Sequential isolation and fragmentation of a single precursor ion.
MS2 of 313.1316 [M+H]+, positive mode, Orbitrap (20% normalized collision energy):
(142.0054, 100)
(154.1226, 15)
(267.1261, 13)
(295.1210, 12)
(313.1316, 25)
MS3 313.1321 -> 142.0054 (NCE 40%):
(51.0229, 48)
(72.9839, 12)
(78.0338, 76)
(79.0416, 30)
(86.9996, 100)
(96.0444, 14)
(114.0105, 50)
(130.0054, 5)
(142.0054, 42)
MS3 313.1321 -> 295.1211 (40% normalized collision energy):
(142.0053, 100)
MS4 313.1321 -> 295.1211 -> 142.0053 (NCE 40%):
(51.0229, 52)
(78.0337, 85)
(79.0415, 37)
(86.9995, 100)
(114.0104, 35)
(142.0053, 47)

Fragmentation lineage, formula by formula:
C15H22ClN2O3+ -(C9H17NO2)-> C6H5ClNO+
C15H22ClN2O3+ -(H2O)-> C15H20ClN2O2+ -(C9H15NO)-> C6H5ClNO+
Question: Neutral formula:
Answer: C15H21ClN2O3
Question: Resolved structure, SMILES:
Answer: Cn1cc(Cl)cc1C(=O)N1CCCC(C(C)(C)C(=O)O)C1
